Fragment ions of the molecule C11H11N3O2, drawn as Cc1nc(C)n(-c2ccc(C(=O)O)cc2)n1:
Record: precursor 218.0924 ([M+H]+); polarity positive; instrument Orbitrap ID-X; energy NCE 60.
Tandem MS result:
[42.0337,0.308],[65.0383,1.000],[79.0540,0.297],[92.0492,0.624],[95.0489,0.212],[103.0539,0.281],[108.0441,0.280],[150.0547,0.199]
